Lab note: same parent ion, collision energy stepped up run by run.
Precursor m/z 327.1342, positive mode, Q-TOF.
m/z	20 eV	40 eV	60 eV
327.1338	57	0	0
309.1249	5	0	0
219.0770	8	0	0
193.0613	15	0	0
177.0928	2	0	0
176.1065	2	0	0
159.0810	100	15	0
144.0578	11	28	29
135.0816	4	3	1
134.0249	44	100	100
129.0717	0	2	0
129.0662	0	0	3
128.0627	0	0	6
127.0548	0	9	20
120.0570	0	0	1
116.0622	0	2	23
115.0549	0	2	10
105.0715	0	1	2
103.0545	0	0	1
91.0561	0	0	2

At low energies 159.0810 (C11H11O+) dominates the spectrum; 134.0249 (C7H4NO2+) does so at high energies.
adduct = [M+H]+
fragments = 193.0613 C9H9N2O3+; 159.0810 C11H11O+; 144.0578 C10H8O+; 134.0249 C7H4NO2+; 127.0548 C10H7+; 116.0622 C9H8+; 115.0549 C9H7+
formula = C18H18N2O4
smiles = COc1cccc(C2CC(O)CN2C(=O)c2cc(C#N)oc2C)c1
